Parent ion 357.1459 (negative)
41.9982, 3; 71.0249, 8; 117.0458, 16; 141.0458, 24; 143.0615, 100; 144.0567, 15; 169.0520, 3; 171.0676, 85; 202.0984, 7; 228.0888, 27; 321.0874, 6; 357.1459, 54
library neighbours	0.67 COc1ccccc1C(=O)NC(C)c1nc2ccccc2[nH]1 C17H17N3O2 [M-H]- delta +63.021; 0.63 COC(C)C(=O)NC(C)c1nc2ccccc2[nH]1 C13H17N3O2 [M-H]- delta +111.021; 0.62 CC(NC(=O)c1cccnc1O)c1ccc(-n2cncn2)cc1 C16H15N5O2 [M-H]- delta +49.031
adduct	[M-H]-
candidate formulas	C18H28FO2PS (0.0 ppm), C10H24FN6O5P (+0.5 ppm), C20H18N6O (-2.9 ppm); 35 CHNOPSFCl formulas within 5 ppm
formula	C20H18N6O
fragments	228.0888 C11H10N5O-, 202.0984 C11H12N3O-, 171.0676 C9H7N4-, 169.0520 C9H5N4-, 141.0458 C9H5N2-, 71.0249 C2H3N2O-, 41.9982 CNO-
rdbe	15
class	Tryptamines and derivatives
name	Rhosin
smiles	c1ccc2[nH]cc(CC(N)C(=O)NN=Cc3ccc4nccnc4c3)c2c1
instrument	Orbitrap ID-X, MSn scans merged into one pseudo-MS2
collision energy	NCE 20/30/40/60 merged
